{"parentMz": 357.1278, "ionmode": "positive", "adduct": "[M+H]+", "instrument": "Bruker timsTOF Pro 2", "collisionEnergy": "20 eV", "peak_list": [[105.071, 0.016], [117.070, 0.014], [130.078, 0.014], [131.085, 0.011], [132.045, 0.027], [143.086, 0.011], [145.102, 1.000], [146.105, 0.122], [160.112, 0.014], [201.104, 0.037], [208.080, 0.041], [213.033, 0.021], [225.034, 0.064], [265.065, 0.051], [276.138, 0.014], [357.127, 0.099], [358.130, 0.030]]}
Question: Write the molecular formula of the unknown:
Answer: C19H20N2O3S
Question: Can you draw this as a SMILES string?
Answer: Cc1cccc(C2CCCN2S(=O)(=O)Cc2noc3ccccc23)c1
